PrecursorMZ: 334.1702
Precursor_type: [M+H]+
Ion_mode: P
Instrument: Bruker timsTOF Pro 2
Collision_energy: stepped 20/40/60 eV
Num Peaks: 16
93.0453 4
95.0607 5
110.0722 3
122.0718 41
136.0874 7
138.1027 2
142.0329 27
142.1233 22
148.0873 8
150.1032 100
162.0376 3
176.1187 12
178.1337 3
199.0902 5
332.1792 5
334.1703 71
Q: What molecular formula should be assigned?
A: C16H23N5OS
Q: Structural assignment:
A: COCc1nc(CN2CCCN(c3ccc(C)nn3)CC2)cs1
